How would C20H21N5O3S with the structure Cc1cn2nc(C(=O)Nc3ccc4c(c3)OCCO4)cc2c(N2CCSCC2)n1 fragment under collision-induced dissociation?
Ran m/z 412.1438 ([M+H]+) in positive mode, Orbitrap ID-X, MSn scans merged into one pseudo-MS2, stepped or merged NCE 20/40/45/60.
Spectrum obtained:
minor | 338.1248 [C17H16N5O3+]; 207.0698 [C9H11N4S+]; 233.0492 [C10H9N4OS+]; 172.0743; 161.0820 [C8H9N4+]; 201.0770 [C10H9N4O+]; 352.1403 [C18H18N5O3+]
moderate | 205.0542 [C9H9N4S+]; 173.0822 [C9H9N4+]; 206.0746; 146.0711; 178.0433; 219.0878; 134.0712 [C7H8N3+]; 150.0548 [C8H8NO2+]; 101.0293 [C4H7NS+]; 133.0634 [C7H7N3+]
major | 412.1432 [C20H22N5O3S+]; 279.0910; 261.0803 [C12H13N4OS+]
